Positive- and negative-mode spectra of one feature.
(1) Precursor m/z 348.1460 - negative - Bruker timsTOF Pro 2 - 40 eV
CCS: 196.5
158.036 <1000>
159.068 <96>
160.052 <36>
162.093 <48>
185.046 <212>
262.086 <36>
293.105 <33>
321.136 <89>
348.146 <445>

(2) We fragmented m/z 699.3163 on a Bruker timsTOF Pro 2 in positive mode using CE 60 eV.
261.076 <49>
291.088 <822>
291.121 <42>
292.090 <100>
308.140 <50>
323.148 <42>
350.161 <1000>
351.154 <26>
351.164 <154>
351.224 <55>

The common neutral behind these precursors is 349.1533 from 348.1460 as [M-H]-; 349.1545 from 699.3163 as [2M+H]+.
Based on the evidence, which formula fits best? C19H19N5O2. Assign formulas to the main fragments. from the [M-H]- precursor, 293.105 C16H13N4O2-; 262.086 C17H12NO2-; 185.046 C9H5N4O-; 162.093 C10H12NO-; 159.068 C8H7N4-. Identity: N1-ethyl-N1-methyl-N3-[3-(4H-1,2,4-triazol-4-yl)phenyl]benzene-1,3-dicarboxamide. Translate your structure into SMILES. CCN(C)C(=O)c1cccc(C(=O)Nc2cccc(-n3cnnc3)c2)c1.
